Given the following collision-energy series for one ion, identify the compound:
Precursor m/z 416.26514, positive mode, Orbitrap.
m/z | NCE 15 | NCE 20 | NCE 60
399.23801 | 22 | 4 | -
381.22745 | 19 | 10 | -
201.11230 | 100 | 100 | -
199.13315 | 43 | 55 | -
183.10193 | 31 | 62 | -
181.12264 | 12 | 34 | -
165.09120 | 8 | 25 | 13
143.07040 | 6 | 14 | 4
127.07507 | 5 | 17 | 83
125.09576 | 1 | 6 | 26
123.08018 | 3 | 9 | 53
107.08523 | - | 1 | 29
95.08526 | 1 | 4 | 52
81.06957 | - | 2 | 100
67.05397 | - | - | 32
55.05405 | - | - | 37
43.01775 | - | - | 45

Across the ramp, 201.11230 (C10H17O4+) is the base peak at the low end and 81.06957 (C6H9+) at the high end.
ADDUCT	[M+NH4]+
FORMULA	C21H34O7
SMILES	CCC(CC1CCC(C(C)C(=O)O)O1)OC(=O)C(C)C1CCC(CC(C)=O)O1
